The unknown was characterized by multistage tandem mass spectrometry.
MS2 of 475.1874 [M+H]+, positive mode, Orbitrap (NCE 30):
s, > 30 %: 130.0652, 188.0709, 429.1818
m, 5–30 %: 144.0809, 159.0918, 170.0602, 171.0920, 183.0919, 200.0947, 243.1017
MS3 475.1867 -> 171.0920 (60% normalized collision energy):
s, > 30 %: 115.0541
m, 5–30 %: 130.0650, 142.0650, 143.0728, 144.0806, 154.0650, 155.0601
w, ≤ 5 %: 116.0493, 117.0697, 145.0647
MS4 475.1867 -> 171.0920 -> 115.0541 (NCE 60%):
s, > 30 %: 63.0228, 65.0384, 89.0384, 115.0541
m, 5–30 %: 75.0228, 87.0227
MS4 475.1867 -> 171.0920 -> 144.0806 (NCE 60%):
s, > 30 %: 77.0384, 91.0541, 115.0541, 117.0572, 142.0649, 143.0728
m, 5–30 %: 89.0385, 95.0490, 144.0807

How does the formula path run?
C27H27N2O6+ -(C16H16O6)-> C11H11N2+ -(C2H4N2)-> C9H7+
C27H27N2O6+ -(C16H16O6)-> C11H11N2+ -(CHN)-> C10H10N+
Q: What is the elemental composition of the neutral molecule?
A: C27H26N2O6
Q: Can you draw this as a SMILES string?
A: Cc1c(OCC(=O)NC(Cc2c[nH]c3ccccc23)C(=O)O)ccc2c3c(c(=O)oc12)CCCC3
Q: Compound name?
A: EiM07-17243
